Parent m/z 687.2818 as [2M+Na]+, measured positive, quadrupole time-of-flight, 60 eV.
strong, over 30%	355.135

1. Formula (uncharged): C14H19F3N4O2
